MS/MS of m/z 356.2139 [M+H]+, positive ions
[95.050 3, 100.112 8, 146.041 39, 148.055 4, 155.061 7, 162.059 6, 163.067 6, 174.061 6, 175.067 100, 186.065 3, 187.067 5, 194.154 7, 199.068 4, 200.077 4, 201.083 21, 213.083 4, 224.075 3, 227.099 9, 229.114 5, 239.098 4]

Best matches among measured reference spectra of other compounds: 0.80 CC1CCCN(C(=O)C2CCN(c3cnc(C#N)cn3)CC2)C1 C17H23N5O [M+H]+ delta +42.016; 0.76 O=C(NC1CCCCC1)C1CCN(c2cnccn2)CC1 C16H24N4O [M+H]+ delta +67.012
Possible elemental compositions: C18H27F2N3O2 (-1.4 ppm), C21H26FN3O (+1.8 ppm), C13H25N9O3 (-4.0 ppm); 33 CHNOPSFCl formulas within 10 ppm
Elemental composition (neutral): C21H26FN3O
What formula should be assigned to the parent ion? C21H27FN3O+
Key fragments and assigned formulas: 227.099 C14H12FN2+, 201.083 C12H10FN2+, 194.154 C12H20NO+, 175.067 C10H8FN2+, 163.067 C9H8FN2+, 162.059 C9H7FN2+, 146.041 C9H5FN+, 100.112 C6H14N+
Which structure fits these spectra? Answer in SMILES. c1cnc(N2CCC(C(=O)N3CCC(C)CC3)CC2)c2cc(F)ccc12
Which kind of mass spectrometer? Bruker timsTOF Pro 2
Which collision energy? 60 eV
Collision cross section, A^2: 185.4
